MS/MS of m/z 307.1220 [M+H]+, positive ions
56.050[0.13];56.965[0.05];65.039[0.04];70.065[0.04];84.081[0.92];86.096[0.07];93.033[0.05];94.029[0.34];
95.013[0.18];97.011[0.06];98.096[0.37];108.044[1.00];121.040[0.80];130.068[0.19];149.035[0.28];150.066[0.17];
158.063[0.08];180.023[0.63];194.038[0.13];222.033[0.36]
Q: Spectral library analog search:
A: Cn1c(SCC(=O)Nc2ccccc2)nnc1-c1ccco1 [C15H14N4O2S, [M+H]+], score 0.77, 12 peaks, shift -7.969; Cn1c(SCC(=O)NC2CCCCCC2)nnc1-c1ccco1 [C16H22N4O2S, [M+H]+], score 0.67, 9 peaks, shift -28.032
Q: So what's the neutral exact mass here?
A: 306.1150
Q: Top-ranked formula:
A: C14H18N4O2S
Q: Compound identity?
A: 5-(2-furyl)-4-methyl-4H-1,2,4-triazol-3-yl 2-oxo-2-(1-piperidinyl)ethyl sulfide
Q: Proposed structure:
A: C1CCCCN1C(=O)CSc1nnc(-c2ccco2)n1C
Q: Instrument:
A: Orbitrap ID-X
Q: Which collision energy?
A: NCE 60%
